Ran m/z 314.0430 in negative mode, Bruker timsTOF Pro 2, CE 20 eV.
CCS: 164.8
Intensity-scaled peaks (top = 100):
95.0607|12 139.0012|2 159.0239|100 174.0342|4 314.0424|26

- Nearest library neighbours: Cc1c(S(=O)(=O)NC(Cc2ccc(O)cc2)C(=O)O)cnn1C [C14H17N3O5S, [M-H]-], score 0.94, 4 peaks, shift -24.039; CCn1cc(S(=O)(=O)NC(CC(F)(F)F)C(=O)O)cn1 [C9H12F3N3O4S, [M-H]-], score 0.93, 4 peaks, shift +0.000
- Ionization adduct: [M-H]-
- neutral_monoisotopic_mass: 315.0501
- Candidate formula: C9H12F3N3O4S
- Present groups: carboxylic acid; sulfonamide; pyrazole; trifluoromethyl
- SMILES: Cc1cnn(C)c1S(=O)(=O)NC(CC(F)(F)F)C(=O)O
